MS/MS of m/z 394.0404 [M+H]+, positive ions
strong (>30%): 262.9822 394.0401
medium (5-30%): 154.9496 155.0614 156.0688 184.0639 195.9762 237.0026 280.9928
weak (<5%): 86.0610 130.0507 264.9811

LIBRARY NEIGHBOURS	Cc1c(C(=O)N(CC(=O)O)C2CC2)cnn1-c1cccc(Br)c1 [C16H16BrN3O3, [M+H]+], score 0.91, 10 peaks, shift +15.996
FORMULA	C16H16BrN3O4
FRAGMENTS	262.9822 C11H8BrN2O+, 237.0026 C10H10BrN2+, 184.0639 C11H8N2O+, 156.0688 C10H8N2+, 155.0614 C10H7N2+, 154.9496 C6H4Br+, 130.0507 C5H8NO3+, 86.0610 C4H8NO+
SMILES	Cc1c(C(=O)N2CCOCC2C(=O)O)cnn1-c1cccc(Br)c1
INSTRUMENT	Bruker timsTOF Pro 2
COLLISION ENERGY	20/40/60 eV combined
CCS	187.9
